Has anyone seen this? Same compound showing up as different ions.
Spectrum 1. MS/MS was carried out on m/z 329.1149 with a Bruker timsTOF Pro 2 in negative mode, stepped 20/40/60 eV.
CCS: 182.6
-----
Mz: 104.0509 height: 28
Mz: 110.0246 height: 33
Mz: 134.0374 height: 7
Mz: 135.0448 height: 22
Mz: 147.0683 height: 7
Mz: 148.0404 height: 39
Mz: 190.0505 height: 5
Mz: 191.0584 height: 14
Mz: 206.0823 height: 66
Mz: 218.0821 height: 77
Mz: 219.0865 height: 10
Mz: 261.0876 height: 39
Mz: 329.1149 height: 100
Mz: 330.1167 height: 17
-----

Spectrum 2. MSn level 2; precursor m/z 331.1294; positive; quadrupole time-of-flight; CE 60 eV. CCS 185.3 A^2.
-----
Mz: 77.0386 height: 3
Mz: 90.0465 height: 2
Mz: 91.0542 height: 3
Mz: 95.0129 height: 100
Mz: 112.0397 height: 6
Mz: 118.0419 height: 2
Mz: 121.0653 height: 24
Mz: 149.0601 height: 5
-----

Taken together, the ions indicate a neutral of 330.1222 from 329.1149 as [M-H]-; 330.1221 from 331.1294 as [M+H]+.
Determine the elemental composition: C17H18N2O5. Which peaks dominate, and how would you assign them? from the [M-H]- precursor, 261.0876 C13H13N2O4-, 218.0821 C12H12NO3-, 206.0823 C11H12NO3-, 148.0404 C8H6NO2-, 110.0246 C5H4NO2-. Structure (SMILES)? O=C(NCCC(=O)NCc1ccc(C(=O)OC)cc1)c1ccco1.
